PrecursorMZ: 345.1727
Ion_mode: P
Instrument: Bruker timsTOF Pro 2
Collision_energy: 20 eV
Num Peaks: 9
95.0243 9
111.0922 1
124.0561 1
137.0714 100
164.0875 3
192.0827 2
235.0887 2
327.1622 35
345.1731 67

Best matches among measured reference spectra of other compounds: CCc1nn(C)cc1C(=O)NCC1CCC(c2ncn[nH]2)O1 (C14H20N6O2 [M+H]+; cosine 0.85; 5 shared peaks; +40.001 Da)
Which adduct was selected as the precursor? [M+H]+
Monoisotopic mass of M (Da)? 344.1649
Candidate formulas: C18H21FN4O2 (+1.7 ppm), C15H22F2N4O3 (-1.7 ppm), C14H30Cl2N2O3 (+6.0 ppm); 54 CHNOPSFCl formulas within 10 ppm
What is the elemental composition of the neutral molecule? C18H21FN4O2
Looking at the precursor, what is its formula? C18H22FN4O2+
What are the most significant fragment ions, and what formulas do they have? 327.1622 C18H20FN4O+; 164.0875 C10H11FN+; 137.0714 C7H9N2O+; 95.0243 C4H3N2O+
Predicted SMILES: CC(C)n1cc(C(=O)NC2CCCN(c3ccccc3F)C2=O)cn1
What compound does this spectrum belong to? N-[1-(2-fluorophenyl)-2-oxopiperidin-3-yl]-1-(propan-2-yl)-1H-pyrazole-4-carboxamide
